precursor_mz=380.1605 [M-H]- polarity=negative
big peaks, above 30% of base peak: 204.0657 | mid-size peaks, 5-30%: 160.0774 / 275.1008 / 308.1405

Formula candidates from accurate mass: C17H27F3NO3P (-0.8 ppm), C21H23N3O4 (-2.8 ppm), C13H25ClFN7O3 (-3.6 ppm), C14H20F5N7 (-5.9 ppm); 81 CHNOPSFCl formulas within 10 ppm
Molecular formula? C21H23N3O4
Substructures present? ester, amide, lactam, benzene ring, pyridine
Connectivity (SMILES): CC(OC(=O)c1cccc(N2CCCC2=O)c1)C(=O)NCCc1ccncc1
Compound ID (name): 1-{[2-(pyridin-4-yl)ethyl]carbamoyl}ethyl 3-(2-oxopyrrolidin-1-yl)benzoate
MS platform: Bruker timsTOF Pro 2
Collision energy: 20 eV
CCS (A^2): 192.0
